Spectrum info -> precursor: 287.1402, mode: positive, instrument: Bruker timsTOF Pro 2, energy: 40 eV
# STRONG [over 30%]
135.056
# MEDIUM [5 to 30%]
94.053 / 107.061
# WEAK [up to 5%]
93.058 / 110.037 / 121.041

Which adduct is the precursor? [M+H]+. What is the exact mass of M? 286.1317. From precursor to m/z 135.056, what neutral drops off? C9H12O2. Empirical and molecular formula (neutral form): C16H18N2O3. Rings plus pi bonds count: 9. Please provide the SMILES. CCCOc1ccc(OCC(=O)Nc2cccnc2)cc1.
